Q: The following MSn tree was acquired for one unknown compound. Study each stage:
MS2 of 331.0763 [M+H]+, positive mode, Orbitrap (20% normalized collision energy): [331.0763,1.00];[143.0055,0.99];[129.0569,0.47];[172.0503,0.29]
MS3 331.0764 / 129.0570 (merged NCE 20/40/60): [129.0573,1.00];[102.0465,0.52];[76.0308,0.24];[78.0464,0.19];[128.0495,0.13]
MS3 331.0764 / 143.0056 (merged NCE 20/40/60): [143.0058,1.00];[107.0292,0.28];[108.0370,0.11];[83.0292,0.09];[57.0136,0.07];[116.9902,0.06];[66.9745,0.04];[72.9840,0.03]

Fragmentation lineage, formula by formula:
C16H13ClFN4O+, minus C9H8N4O gives C7H5ClF+
- What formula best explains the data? C16H12ClFN4O
- Output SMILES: O=C(NCc1ccc(F)c(Cl)c1)c1ccc(-n2cccn2)nc1
